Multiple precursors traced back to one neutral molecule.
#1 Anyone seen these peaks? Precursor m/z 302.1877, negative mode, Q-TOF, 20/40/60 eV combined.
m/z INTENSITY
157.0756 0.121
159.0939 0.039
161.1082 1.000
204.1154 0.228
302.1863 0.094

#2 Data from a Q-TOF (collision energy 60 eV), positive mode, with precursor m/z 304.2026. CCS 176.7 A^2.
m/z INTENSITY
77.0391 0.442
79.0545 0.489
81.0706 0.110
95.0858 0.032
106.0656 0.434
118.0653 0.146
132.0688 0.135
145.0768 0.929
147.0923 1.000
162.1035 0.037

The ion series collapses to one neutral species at 303.1950 from 302.1877 as [M-H]-, 303.1953 from 304.2026 as [M+H]+.
- Anyone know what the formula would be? C17H25N3O2
- Label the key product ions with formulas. from the [M-H]- precursor, 204.1154 C11H14N3O-
- Identify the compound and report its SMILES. Cc1ncc2c(n1)CCCC2NC(=O)CC1(O)CCCCC1
